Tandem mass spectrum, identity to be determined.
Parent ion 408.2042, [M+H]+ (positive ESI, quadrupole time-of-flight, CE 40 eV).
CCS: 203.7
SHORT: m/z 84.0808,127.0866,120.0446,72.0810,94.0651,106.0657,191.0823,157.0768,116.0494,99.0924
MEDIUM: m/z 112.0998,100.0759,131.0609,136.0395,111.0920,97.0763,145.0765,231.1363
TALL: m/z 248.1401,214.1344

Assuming [M+H]+, what neutral mass results? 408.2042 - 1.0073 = 407.1969 Da.
Against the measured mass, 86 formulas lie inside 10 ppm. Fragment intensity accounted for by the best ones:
C19H26FN5O4 +0.1 ppm, 97%
C20H30N3O4P -1.2 ppm, 96%
C22H25N5O3 +2.9 ppm, 96%
Coverage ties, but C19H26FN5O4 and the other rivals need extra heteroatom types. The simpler C22H25N5O3 is right (+2.9 ppm; RDBE 13).
Diagnostic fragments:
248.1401 C13H18N3O2+, loss of C9H8N2O
214.1344 C13H16N3+, loss of C9H10N2O3
136.0395 C7H6NO2+, loss of C15H20N4O
131.0609 C8H7N2+, loss of C14H19N3O3
112.0998 C6H12N2+, loss of C16H14N3O3
Fragments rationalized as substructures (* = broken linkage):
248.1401 *C(C)N1CCN(Cc2ccccc2[N+](=O)[O-])CC1
136.0395 *Cc1ccccc1[N+](=O)[O-]
112.0998 *C(C)N1CCN(*)CC1
Identified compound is 1-{1-[3-(4-methylphenyl)-1,2,4-oxadiazol-5-yl]ethyl}-4-[(2-nitrophenyl)methyl]piperazine; C22H25N5O3; Cc1ccc(-c2noc(C(C)N3CCN(Cc4ccccc4[N+](=O)[O-])CC3)n2)cc1
Note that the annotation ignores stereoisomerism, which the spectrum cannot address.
